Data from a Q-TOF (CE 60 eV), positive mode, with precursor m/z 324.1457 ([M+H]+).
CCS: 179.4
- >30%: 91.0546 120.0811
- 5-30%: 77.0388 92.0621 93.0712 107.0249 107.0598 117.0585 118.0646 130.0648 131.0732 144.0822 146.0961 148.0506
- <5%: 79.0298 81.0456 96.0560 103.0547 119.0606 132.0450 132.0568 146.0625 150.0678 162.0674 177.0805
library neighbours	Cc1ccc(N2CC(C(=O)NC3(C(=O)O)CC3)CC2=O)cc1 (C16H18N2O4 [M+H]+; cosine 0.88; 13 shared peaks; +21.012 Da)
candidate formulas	C17H17N5O2 (+0.6 ppm), C11H22ClF4N3O (-1.0 ppm), C12H20F3N5S (-2.3 ppm), C16H22ClN3O2 (-5.0 ppm), C11H22ClN5O4 (+7.4 ppm); 34 CHNOPSFCl formulas within 10 ppm
formula	C17H17N5O2
fragments	131.0732 C9H9N+; 130.0648 C9H8N+; 120.0811 C8H10N+; 118.0646 C8H8N+; 117.0585 C8H7N+; 92.0621 C7H8+; 91.0546 C7H7+; 77.0388 C6H5+
smiles	Cc1ccc(N2CCC(Nc3ncnc4onc(C)c34)C2=O)cc1
